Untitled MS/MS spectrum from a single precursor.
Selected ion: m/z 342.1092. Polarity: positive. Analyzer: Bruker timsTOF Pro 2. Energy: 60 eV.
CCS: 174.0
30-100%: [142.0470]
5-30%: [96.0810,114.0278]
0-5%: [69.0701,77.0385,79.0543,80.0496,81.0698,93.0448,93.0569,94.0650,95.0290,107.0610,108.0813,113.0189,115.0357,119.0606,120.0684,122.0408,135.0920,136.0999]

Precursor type [M+H]+; M(neutral) = 342.1092 - 1.0073 = 341.1019 Da.
Mass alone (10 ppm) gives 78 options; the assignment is C15H17F2N3O2S, error +2.8 ppm, RDBE 8.
Can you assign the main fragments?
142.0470 C7H6F2N+, loss of C8H12N2O2S
136.0999 C8H12N2+, loss of C7H6F2NO2S
135.0920 C8H11N2+, loss of C7H7F2NO2S
115.0357 C6H5F2+, loss of C9H13N3O2S
69.0701 C5H9+, loss of C10H9F2N3O2S
Observed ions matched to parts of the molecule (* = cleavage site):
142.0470 *N(C)c1ccc(F)c(F)c1
136.0999 *c1cn2c(n1)CCCC2C
135.0920 *c1cn2c(n1)CCCC2C
115.0357 *c1ccc(F)c(F)c1
This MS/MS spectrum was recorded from CC1CCCc2nc(S(=O)(=O)N(C)c3ccc(F)c(F)c3)cn21, which has the formula C15H17F2N3O2S.
